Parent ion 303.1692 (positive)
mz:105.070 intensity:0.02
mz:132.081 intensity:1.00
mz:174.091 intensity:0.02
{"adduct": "[M+H]+", "formula": "C17H22N2O3", "groups": "amide, alcohol, benzene ring", "smiles": "CC(=O)N1CCc2ccccc2C1CC(=O)N1CC(C)(O)C1", "instrument": "Orbitrap ID-X", "collision_energy": "60% (normalized)"}
